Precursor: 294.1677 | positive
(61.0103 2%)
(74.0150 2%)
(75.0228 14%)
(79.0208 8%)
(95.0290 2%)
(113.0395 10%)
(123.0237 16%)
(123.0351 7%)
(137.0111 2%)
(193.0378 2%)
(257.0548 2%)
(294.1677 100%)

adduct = [M+Na]+
formula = C14H25NO4
precursor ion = C14H25NNaO4+
smiles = C1CN(C(=O)COC(C)CC)CCC1C(=O)OCC
instrument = Orbitrap ID-X, MSn scans merged into one pseudo-MS2
collision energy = stepped or merged NCE 20/30/40/60
